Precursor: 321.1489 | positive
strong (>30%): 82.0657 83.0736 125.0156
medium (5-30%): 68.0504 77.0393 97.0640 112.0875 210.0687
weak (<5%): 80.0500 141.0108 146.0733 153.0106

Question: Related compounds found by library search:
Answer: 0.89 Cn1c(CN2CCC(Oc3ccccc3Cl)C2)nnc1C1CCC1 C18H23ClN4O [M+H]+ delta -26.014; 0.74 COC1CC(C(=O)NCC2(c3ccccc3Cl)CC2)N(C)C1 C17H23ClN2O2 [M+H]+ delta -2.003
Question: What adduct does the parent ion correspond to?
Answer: [M+H]+
Question: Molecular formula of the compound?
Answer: C16H21ClN4O
Question: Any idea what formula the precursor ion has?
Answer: C16H22ClN4O+
Question: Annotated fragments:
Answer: 210.0687 C11H13ClNO+; 125.0156 C7H6Cl+; 112.0875 C5H10N3+; 83.0736 C5H9N+; 82.0657 C5H8N+
Question: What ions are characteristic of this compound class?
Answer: 125.0156 = chlorobenzyl, 77.0393 = phenyl
Question: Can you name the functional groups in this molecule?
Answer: tertiary amine; benzene ring; pyrrolidine; aryl chloride
Question: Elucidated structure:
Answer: CCc1nnc(CN2CCC(Oc3ccccc3Cl)C2)n1C
Question: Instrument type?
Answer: Bruker timsTOF Pro 2
Question: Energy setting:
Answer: 60 eV
